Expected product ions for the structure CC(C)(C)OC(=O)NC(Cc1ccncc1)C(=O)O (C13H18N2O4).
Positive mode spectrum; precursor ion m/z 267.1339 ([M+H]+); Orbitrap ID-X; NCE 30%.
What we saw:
dominant	150.0545 [C8H8NO2+],211.0712 [C9H11N2O4+]
intermediate	167.0812 [C8H11N2O2+]
minor	94.0647 [C6H8N+]
